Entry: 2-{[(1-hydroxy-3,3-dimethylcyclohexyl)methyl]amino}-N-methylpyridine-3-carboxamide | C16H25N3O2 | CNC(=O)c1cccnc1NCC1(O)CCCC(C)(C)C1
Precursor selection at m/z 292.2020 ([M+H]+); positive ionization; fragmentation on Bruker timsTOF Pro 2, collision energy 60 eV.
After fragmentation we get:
large (30-100%): m/z 78.034, 79.055, 81.070, 93.045, 106.029, 121.040, 133.040
medium (5-30%): m/z 159.056
Ion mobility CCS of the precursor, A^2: 173.0
